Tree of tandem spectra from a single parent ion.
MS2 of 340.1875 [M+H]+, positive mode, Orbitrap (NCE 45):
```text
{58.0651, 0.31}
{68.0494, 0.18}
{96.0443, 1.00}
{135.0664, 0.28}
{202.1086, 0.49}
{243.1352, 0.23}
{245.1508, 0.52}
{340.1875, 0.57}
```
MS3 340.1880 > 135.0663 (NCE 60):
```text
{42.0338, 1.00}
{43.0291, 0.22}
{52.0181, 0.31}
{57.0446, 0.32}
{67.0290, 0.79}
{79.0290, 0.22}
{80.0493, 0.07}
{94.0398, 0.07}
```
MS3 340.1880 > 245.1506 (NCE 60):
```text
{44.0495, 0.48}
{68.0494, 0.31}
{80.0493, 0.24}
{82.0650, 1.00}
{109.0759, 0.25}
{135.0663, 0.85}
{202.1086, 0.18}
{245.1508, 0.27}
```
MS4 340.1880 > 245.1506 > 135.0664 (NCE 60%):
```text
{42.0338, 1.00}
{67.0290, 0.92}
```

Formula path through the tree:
C17H22N7O+ -(C11H15N3O)-> C6H7N4+
C17H22N7O+ -(C5H5NO)-> C12H17N6+ -(C6H10N2)-> C6H7N4+
Q: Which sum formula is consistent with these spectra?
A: C17H21N7O
Q: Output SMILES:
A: Cc1cc(CN2CC3CN(c4ccc5nnc(C)n5n4)CC3C2)on1
